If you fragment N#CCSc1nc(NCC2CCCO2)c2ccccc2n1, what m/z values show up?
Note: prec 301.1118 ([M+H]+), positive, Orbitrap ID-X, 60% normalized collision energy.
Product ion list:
m/z: 41.0387,43.0179,55.0543,57.0698,65.0386,67.0542,85.0647,119.0607,125.0155,131.0610,177.0361,202.0440
Relative: 8,100,10,19,5,38,17,20,14,5,20,31
